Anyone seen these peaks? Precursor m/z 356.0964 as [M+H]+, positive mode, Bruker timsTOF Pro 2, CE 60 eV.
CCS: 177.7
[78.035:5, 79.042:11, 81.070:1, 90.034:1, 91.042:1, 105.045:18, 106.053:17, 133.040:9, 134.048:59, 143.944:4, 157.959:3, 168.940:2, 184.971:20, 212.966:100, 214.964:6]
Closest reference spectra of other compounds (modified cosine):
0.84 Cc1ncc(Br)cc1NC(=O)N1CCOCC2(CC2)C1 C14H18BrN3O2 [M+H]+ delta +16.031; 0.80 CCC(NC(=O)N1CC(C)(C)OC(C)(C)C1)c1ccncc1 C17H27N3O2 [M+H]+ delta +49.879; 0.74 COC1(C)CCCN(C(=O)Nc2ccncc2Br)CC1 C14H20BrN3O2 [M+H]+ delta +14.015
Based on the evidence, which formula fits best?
C15H22BrN3O2
Fragment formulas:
212.966 C7H6BrN2O+, 184.971 C6H6BrN2+, 134.048 C7H6N2O+
What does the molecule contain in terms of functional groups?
alcohol, urea, pyridine, aryl bromide
2D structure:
OCCC1CCCN(C(=O)Nc2cc(Br)cnc2C)CC1
What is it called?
N-(5-bromo-2-methylpyridin-3-yl)-4-(2-hydroxyethyl)azepane-1-carboxamide
